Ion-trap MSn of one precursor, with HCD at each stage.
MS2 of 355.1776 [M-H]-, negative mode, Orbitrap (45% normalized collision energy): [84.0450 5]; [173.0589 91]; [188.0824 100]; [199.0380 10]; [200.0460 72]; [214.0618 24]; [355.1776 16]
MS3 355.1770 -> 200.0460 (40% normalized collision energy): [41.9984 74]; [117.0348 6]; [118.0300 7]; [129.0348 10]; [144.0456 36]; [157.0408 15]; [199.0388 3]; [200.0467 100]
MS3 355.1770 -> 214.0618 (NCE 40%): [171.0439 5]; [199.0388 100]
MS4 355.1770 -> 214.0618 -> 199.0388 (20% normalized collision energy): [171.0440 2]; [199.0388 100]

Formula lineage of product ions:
C19H23N4O3- -(C9H17NO)-> C10H6N3O2-
C19H23N4O3- -(C8H15NO)-> C11H8N3O2- -(CH3)-> C10H5N3O2-
{"formula": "C19H24N4O3", "smiles": "COc1ccccc1-c1cc(NC(=O)C(C(C)C)N2CCCC2=O)n[nH]1"}
